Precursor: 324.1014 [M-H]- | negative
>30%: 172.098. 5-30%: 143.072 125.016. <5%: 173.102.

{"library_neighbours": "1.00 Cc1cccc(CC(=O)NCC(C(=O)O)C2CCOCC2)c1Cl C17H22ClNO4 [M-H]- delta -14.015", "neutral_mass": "325.1081", "candidate_formulas": "C16H20ClNO4 (+1.8 ppm), C7H19ClF3N7S (+7.2 ppm), C13H24ClNO4S (-8.6 ppm); 55 CHNOPSFCl formulas within 10 ppm", "formula": "C16H20ClNO4", "fragments": "172.098 C8H14NO3-; 143.072 C7H11O3-; 125.016 C7H6Cl-", "smiles": "O=C(Cc1ccccc1Cl)NCC(C(=O)O)C1CCOCC1", "name": "3-[2-(2-chlorophenyl)acetamido]-2-(oxan-4-yl)propanoic acid", "instrument": "Bruker timsTOF Pro 2", "collision_energy": "40 eV", "ccs": "177.1"}
